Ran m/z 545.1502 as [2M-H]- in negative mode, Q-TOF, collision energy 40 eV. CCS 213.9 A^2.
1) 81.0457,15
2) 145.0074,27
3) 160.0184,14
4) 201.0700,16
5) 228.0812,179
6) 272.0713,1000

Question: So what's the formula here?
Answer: C10H15N3O4S
Question: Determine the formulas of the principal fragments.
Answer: 272.0713 C10H14N3O4S-; 228.0812 C9H14N3O2S-
Question: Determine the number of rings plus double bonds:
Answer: 5
Question: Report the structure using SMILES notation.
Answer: Cn1cc(S(=O)(=O)N2CCC(C(=O)O)CC2)cn1
Question: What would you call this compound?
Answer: 1-[(1-methyl-1H-pyrazol-4-yl)sulfonyl]piperidine-4-carboxylic acid
